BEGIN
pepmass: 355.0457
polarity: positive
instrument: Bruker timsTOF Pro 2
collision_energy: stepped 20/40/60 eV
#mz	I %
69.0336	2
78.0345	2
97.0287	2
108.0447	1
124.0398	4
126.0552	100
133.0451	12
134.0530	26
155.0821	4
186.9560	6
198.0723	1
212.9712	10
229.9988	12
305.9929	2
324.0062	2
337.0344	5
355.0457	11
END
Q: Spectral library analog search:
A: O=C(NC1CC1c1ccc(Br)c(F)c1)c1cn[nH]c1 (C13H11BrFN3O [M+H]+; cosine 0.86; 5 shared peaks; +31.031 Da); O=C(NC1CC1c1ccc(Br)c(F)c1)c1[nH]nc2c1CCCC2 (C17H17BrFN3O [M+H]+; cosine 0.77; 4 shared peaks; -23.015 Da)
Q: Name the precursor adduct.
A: [M+H]+
Q: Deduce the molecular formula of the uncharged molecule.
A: C15H16BrFN2O2
Q: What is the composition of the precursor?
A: C15H17BrFN2O2+
Q: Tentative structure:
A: C1CC1(C(=O)NC)C(=O)NC1CC1c1ccc(Br)c(F)c1
